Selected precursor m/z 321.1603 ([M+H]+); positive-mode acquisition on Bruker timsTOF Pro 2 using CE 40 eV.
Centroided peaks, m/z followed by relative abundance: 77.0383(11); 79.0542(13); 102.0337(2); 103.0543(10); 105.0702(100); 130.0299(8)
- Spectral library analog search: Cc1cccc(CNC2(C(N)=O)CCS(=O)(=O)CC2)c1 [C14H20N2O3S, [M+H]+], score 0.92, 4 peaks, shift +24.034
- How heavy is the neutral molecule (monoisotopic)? 320.1525
- Which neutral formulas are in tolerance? C12H22ClFN6O (+0.8 ppm), C14H26Cl2N4 (-1.3 ppm), C20H20N2O2 (+1.7 ppm); 34 CHNOPSFCl formulas within 10 ppm
- Candidate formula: C20H20N2O2
- Peak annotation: 105.0702 C8H9+; 79.0542 C6H7+; 77.0383 C6H5+
- Structure, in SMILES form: N#Cc1ccc(C(=O)N(CCc2ccccc2)C2CCOC2)cc1
- Can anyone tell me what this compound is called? 4-cyano-N-(oxolan-3-yl)-N-(2-phenylethyl)benzamide
